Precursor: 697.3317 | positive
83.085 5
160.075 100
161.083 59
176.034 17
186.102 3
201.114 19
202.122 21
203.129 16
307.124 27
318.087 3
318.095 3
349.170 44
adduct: [2M+H]+
neutral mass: 348.1620
formula: C17H24N4O2S
fragments: 203.129 C11H15N4+, 201.114 C11H13N4+, 161.083 C8H9N4+
smiles: CC(C)n1cnnc1-c1ccccc1NS(=O)(=O)CC1CCCC1
instrument: Bruker timsTOF Pro 2
collision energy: 60 eV
ccs: 261.3
